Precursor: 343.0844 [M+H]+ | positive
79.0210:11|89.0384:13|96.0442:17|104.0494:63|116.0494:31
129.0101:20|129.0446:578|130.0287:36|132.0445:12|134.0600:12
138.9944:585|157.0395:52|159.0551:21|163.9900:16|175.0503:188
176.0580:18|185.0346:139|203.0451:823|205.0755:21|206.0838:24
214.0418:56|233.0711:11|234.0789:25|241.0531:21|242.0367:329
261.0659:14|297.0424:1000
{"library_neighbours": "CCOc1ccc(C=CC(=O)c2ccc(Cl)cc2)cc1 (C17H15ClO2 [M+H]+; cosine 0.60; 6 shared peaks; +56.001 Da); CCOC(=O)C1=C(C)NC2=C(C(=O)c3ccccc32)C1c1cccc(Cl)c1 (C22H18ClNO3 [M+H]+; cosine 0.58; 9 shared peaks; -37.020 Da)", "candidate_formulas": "C18H15ClN2O3 (0.0 ppm), C14H16FN2O5P (-2.8 ppm), C12H10N10OS (+3.4 ppm), C16H19FO3S2 (+3.4 ppm); 49 CHNOPSFCl formulas within 5 ppm", "formula": "C18H15ClN2O3", "neutral_losses": "C2H6O (ethanol) to 297.0424", "smiles": "CCOC(=O)c1c(N)c(C(=O)c2ccc(Cl)cc2)n2ccccc12", "instrument": "Orbitrap ID-X", "collision_energy": "60% (normalized)"}
